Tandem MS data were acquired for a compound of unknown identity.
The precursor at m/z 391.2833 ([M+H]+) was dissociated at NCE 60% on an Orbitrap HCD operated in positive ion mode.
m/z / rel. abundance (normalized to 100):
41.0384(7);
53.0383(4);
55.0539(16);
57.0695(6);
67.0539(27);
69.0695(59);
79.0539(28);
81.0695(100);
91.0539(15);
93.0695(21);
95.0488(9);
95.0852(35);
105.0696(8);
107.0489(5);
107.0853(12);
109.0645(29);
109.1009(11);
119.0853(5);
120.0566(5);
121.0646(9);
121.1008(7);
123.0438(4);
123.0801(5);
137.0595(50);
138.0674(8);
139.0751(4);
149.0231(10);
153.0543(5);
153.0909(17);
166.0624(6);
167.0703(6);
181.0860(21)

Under [M+H]+, neutral M equals 391.2833 - 1.0073 = 390.2760 Da.
Formula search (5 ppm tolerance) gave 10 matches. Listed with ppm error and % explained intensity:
C24H38O4 -2.5 ppm, 100%
C17H38N6O2S -4.3 ppm, 79%
C20H34N6O2 +4.4 ppm, 91%
No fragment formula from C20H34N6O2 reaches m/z 181.0860, yet C24H38O4 explains it as C10H13O3+.
The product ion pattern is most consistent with C24H38O4 (mass error -2.5 ppm, RDBE 6).
So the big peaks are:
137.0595 C8H9O2+, loss of C16H30O2
109.0645 C7H9O+, loss of C17H30O3
95.0852 C7H11+, loss of C17H28O4
81.0695 C6H9+, loss of C18H30O4
79.0539 C6H7+, loss of C18H32O4
69.0695 C5H9+, loss of C19H30O4; prenyl cation
67.0539 C5H7+, loss of C19H32O4
Substructure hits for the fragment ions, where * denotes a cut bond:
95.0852 *CCC=C(C)CC*
81.0695 *CCC=C(C)C
69.0695 *CC=C(C)C
67.0539 *CC=C(C)C
This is antroquinonol (C24H38O4): COC1=C(OC)C(O)C(CC=C(C)CCC=C(C)CCC=C(C)C)C(C)C1=O
What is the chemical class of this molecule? Lipids and lipid-like molecules / Prenol lipids
